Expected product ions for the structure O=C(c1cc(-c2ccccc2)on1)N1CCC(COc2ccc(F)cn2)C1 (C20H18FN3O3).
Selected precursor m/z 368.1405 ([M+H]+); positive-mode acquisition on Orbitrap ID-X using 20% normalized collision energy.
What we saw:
m/z;intensity;assignment
105.0334;0.04;C7H5O+
110.0599;0.05;C6H8NO+
179.0981;0.03;C10H12FN2+
201.0660;0.06;C11H9N2O2+
223.0880;1.00;C11H12FN2O2+
255.1130;0.17;C15H15N2O2+
368.1405;0.43;C20H19FN3O3+
